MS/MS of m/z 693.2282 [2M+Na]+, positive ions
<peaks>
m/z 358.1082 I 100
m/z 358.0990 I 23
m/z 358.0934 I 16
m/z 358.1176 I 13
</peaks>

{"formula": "C18H14FN5O", "instrument": "Bruker timsTOF Pro 2", "collision_energy": "stepped 20/40 eV", "ccs": "284.3"}
